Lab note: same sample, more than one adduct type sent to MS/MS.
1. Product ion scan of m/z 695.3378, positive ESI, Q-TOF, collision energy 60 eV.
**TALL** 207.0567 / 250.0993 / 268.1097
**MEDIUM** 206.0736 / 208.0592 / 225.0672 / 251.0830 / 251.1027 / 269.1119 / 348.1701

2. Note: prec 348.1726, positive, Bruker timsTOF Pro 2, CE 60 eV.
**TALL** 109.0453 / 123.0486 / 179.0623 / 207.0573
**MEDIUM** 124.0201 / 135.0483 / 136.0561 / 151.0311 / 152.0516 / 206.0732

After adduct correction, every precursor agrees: 347.1653 from 695.3378 as [2M+H]+, 347.1653 from 348.1726 as [M+H]+.
Question: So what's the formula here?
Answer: C18H22FN3O3
Question: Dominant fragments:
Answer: from the [2M+H]+ precursor, 268.1097 C12H15FN3O3+, 251.0830 C12H12FN2O3+, 225.0672 C10H10FN2O3+, 207.0567 C10H8FN2O2+
Question: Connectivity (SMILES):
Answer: O=C1NCCN1c1ccc(F)c(C(=O)N2CCOCC23CCCC3)c1
